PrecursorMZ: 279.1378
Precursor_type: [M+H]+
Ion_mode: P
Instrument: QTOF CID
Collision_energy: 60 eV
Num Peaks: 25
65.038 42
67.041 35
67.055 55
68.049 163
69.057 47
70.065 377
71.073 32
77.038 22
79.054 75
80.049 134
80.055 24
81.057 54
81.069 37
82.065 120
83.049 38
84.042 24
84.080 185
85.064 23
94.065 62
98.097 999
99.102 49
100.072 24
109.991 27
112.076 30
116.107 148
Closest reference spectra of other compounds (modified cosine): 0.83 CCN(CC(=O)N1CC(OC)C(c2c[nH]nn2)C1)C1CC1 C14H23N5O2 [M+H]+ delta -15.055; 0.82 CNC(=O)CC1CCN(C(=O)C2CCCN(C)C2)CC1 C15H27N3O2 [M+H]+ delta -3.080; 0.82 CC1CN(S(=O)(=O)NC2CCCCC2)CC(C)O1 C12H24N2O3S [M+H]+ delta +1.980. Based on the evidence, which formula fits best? C11H22N2O4S. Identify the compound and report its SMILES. CC1CN(S(=O)(=O)NCC2CCCO2)CC(C)O1.
